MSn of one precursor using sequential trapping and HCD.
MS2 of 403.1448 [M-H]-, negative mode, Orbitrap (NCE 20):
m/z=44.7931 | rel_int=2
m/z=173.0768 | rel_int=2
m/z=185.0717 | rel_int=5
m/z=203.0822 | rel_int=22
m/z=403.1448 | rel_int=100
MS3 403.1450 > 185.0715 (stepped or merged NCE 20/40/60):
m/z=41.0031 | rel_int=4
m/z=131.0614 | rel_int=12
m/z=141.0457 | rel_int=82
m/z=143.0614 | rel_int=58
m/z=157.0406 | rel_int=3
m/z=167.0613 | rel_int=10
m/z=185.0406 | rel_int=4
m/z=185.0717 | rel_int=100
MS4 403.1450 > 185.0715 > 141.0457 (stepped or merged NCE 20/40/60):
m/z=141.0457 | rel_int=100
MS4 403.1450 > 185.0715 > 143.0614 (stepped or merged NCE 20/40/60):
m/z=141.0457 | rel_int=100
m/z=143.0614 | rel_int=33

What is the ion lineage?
C24H20FN2O3- -(C13H11FO2)-> C11H9N2O- -(C2H4O)-> C9H5N2-
C24H20FN2O3- -(C13H11FO2)-> C11H9N2O- -(C2H2O)-> C9H7N2-
Molecular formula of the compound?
C24H21FN2O3
Q: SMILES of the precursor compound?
CC(C(=O)Nc1cc(C#N)ccc1CCCC(=O)O)c1ccc(F)c2ccccc12
Structure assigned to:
ONO-AE3-208
